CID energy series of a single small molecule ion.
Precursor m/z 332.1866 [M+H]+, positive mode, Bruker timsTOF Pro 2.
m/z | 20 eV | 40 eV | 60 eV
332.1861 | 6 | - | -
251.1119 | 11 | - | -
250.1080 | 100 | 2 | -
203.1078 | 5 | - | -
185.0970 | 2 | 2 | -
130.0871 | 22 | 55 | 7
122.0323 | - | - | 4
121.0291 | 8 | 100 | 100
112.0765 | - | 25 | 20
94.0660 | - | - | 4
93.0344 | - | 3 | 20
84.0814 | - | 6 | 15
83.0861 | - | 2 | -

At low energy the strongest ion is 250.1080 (C13H16NO4+), but at high energy 121.0291 (C7H5O2+) outgrows it.
Major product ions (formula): 250.1080 C13H16NO4+, 130.0871 C6H12NO2+, 121.0291 C7H5O2+, 112.0765 C6H10NO+, 93.0344 C6H5O+, 84.0814 C5H10N+
Based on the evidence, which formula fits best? C19H25NO4
Predicted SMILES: O=C(O)C1CCN(C(=O)c2ccccc2OC2CCCCC2)CC1
